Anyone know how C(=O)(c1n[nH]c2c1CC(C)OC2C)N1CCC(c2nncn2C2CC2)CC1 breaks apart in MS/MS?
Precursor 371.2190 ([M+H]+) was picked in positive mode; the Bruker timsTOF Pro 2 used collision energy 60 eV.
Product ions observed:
[193.145, 44][C10H17N4+] [191.129, 4][C10H15N4+] [179.082, 37][C9H11N2O2+] [176.119, 9][C10H14N3+] [151.099, 8][C7H11N4+] [136.088, 2][C7H10N3+] [135.056, 100][C7H7N2O+] [122.071, 6][C6H8N3+] [110.072, 7][C5H8N3+] [96.056, 5][C4H6N3+] [82.067, 22][C5H8N+] [77.039, 3]
